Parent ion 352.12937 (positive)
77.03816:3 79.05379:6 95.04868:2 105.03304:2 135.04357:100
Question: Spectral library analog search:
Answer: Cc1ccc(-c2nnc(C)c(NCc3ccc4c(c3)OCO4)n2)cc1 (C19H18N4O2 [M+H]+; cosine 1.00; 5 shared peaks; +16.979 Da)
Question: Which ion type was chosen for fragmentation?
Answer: [M+H]+
Question: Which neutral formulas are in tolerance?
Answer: C19H17N3O4 (+0.5 ppm), C20H13N7 (-3.3 ppm), C10H23ClFN3O7 (+3.5 ppm), C20H18FN3S (+4.4 ppm); 38 CHNOPSFCl formulas within 5 ppm
Question: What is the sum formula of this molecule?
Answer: C19H17N3O4
Question: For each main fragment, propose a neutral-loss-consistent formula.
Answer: 135.04357 C8H7O2+, 79.05379 C6H7+
Question: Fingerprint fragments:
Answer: 135.04357 = methylenedioxybenzyl or methoxybenzoyl, 77.03816 = phenyl
Question: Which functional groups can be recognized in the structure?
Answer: ester; benzene ring; pyrimidine
Question: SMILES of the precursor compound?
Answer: CCOC(=O)c1nc(NCc2ccc3c(c2)OCO3)c2ccccc2n1
Question: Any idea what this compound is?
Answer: ETHYL 4-{[(2H-1,3-BENZODIOXOL-5-YL)METHYL]AMINO}QUINAZOLINE-2-CARBOXYLATE
Question: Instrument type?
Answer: Orbitrap ID-X
Question: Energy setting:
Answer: NCE 60
